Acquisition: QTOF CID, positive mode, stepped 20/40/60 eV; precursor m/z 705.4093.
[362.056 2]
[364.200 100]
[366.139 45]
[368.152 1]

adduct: [2M+Na]+
formula: C20H27N3O2
